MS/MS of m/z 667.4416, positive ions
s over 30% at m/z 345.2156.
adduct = [2M+Na]+
formula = C18H30N2O3
fragments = 345.2156 C18H30N2NaO3+
instrument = Bruker timsTOF Pro 2
collision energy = 40 eV
ccs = 263.3
